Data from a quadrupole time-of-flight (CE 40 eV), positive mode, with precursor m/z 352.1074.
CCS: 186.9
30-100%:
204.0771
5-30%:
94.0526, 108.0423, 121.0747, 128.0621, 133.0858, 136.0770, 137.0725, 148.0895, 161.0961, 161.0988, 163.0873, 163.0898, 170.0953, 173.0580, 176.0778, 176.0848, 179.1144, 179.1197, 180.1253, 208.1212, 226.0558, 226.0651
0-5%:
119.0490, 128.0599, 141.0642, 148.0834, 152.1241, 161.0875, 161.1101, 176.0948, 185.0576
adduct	[M+Na]+
formula	C17H16FN3O3
groups	amide, lactam, benzene ring, pyridine, aryl fluoride
smiles	Cc1ccc(F)c(OCC(=O)N2CC(=O)Nc3c(C)ccnc32)c1
